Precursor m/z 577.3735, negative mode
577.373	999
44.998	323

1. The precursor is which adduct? [M+HCOO]-
2. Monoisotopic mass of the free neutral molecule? 532.3764
3. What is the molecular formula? C32H52O6
4. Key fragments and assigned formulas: 44.998 CHO2-
5. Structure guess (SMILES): CC1(C)C(=O)CCC2(C)C1CCC1(C)C2C(O)CC2=C(C(C)CC(O)C(OC(C)=O)C(C)(C)O)CCC21C
6. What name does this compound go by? alisol A 24-acetate
7. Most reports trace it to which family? Alismataceae
8. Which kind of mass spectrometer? Orbitrap ID-X
9. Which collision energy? NCE 20
